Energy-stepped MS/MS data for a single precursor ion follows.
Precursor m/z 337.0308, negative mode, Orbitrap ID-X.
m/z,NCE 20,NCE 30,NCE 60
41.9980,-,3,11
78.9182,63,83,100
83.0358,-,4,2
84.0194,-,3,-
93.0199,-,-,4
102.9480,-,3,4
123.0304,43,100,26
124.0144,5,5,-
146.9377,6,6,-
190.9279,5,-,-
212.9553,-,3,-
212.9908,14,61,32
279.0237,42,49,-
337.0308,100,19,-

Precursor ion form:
[M-H]-
Major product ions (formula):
279.0237 C11H12BrN4-, 212.9908 C9H10BrO-, 123.0304 C4H3N4O-, 41.9980 CNO-
Which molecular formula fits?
C13H15BrN4O2
In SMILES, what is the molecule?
CC(C)c1ccc(OCC(=O)Nc2ncn[nH]2)c(Br)c1
